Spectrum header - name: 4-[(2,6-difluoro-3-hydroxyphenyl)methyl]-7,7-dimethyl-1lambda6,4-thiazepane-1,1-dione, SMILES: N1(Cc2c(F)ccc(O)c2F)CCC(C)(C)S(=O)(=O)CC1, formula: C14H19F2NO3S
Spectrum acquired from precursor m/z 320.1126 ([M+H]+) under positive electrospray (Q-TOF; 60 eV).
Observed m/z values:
75.023 0.08
95.030 0.23
123.032 0.16
138.047 0.09
143.031 1.00
151.054 0.09
178.066 0.08
198.073 0.16
